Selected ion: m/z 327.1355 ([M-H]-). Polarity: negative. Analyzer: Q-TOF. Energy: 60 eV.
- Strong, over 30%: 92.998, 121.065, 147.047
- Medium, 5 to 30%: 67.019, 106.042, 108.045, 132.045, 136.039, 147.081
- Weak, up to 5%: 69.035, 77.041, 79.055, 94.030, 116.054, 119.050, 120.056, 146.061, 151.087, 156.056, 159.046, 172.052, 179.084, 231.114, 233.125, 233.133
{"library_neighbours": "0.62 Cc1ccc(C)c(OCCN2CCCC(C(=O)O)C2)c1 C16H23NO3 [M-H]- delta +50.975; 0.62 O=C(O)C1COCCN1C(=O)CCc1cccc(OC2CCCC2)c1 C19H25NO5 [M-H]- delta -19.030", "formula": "C18H20N2O4", "fragments": "179.084 C9H11N2O2-, 136.039 C7H6NO2-, 132.045 C8H6NO-, 121.065 C8H9O-, 108.045 C6H6NO-, 106.042 C7H6O-, 92.998 C5HO2-, 67.019 C4H3O-", "smiles": "Cc1ccc(CC(=O)N2CCN(C(=O)c3ccco3)CC2)cc1O"}
